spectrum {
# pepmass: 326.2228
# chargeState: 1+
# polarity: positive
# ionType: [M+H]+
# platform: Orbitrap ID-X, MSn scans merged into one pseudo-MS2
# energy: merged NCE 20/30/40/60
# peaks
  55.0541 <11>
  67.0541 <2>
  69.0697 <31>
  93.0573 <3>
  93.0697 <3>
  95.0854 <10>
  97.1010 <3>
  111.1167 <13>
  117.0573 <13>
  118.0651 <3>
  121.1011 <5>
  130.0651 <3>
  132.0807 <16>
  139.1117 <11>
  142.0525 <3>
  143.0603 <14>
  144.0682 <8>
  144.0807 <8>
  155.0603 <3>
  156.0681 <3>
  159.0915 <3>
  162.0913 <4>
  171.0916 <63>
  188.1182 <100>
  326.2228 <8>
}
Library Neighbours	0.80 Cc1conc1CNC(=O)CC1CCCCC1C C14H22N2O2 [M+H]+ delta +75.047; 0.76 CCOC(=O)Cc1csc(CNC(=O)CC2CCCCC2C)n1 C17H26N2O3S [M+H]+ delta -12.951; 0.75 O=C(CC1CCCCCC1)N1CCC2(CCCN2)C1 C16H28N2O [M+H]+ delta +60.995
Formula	C20H27N3O
Precursor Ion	C20H28N3O+
Fragments	188.1182 C11H14N3+, 171.0916 C11H11N2+, 143.0603 C9H7N2+, 132.0807 C9H10N+, 69.0697 C5H9+
Rdbe	9
Smiles	CC1CCCCC1CC(=O)N1CCC(C#N)(c2ccccn2)CC1
